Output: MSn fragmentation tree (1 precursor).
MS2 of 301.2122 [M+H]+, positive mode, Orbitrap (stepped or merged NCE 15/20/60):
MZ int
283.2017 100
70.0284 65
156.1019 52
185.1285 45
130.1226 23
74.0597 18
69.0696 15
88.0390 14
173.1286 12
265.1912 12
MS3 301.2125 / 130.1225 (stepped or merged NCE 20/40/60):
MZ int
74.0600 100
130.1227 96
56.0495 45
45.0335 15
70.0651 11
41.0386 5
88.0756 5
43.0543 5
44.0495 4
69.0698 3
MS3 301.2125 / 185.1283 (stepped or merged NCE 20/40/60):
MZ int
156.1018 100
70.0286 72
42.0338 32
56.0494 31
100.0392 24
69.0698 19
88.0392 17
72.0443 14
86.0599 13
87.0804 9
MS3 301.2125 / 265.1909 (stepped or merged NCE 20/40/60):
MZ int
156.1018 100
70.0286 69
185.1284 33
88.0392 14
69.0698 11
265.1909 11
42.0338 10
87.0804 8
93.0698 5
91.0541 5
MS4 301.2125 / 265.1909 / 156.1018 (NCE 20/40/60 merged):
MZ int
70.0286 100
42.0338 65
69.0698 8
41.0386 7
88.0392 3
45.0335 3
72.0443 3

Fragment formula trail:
C15H29N2O4+, minus C8H13NO3 gives C7H16NO+
C15H29N2O4+, minus C6H12O2 gives C9H17N2O2+
C15H29N2O4+, minus H4O2 gives C15H25N2O2+, minus C7H11N gives C8H14NO2+
Anyone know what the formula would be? C15H28N2O4. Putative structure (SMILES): CC(C)C1CN(C(=O)NCCC2(O)CCOCC2)CCO1. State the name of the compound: N-[2-(4-hydroxyoxan-4-yl)ethyl]-2-(propan-2-yl)morpholine-4-carboxamide.
